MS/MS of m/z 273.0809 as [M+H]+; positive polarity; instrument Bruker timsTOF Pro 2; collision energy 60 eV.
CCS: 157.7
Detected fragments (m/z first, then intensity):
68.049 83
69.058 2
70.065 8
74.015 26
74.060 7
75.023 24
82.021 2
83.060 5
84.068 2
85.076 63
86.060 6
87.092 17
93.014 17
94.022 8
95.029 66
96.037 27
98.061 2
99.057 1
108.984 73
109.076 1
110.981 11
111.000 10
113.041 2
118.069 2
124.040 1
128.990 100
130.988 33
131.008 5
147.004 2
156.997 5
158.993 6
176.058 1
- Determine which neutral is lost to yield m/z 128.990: C6H12N2O2
- Provide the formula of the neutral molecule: C12H14ClFN2O2
- Tentative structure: O=C(COc1ccc(F)cc1Cl)N1CCNCC1
- Can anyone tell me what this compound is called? 2-(2-chloro-4-fluorophenoxy)-1-(piperazin-1-yl)ethan-1-one
